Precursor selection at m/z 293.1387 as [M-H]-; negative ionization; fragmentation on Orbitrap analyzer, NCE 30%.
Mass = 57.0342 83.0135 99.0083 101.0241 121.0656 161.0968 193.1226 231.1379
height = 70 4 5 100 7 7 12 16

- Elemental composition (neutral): C16H22O5
- Is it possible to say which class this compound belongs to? Lipids and lipid-like molecules > Fatty Acyls > Fatty acids and conjugates
- Assigned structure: CC(=O)CCCC=CC1CC(=O)CC1C(O)C=CC(=O)O
- Name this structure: (E)-4-hydroxy-4-[4-oxo-2-[(E)-6-oxohept-1-enyl]cyclopentyl]but-2-enoic acid
- Which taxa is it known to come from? Mallotus nudiflorus, Cylindrocarpon obtusisporum
